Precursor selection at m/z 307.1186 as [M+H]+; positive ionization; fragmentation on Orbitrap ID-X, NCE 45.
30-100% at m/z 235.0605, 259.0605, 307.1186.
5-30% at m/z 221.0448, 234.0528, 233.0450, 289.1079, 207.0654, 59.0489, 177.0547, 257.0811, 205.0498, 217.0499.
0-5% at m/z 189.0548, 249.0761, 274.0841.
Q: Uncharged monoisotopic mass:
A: 306.1103
Q: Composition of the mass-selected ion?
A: C16H19O6+
Q: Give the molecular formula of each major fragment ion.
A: 259.0605 C14H11O5+, 235.0605 C12H11O5+, 234.0528 C12H10O5+, 233.0450 C12H9O5+, 221.0448 C11H9O5+
Q: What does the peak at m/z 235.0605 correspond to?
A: C12H11O5+
Q: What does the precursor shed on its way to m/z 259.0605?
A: C2H8O
Q: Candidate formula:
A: C16H18O6
Q: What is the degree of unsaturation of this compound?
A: 8
Q: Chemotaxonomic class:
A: 1-benzopyrans
Q: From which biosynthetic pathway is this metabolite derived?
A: Polyketides / Chromanes
Q: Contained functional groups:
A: alcohol; methoxy; benzene ring
Q: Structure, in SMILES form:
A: c12cc3c(c(OC)c1c(=O)cc(CO)o2)CC(C(C)(C)O)O3
Q: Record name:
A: Cimifugin
